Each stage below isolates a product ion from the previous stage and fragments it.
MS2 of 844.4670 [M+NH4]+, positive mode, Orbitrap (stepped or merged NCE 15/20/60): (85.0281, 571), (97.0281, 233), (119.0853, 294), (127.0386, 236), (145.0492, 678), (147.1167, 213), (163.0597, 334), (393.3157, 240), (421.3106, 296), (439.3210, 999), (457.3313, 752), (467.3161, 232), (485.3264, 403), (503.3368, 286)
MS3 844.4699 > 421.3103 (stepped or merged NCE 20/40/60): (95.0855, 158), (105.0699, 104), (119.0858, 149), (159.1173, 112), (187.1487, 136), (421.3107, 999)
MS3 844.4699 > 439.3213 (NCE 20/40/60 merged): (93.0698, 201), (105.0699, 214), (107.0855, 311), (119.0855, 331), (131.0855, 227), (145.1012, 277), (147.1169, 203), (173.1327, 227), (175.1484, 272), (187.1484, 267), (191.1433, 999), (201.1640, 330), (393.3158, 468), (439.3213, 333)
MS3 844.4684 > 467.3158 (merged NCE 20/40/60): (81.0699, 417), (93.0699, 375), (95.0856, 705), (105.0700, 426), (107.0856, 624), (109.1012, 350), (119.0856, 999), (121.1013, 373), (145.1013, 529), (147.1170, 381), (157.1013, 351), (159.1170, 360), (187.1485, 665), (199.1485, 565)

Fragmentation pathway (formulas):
C42H70NO16+ -(C13H29NO14)-> C29H41O2+
C42H70NO16+ -(C13H27NO13)-> C29H43O3+
C42H70NO16+ -(C12H27NO12)-> C30H43O4+
{"formula": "C42H66O16", "smiles": "CC1CCC2(C(=O)OC3OC(COC4OC(CO)C(O)C(O)C4O)C(O)C(O)C3O)CCC3(C)C(=CCC4C5(C)CCC(O)C(C)(C(=O)O)C5CCC43C)C2C1(C)O"}
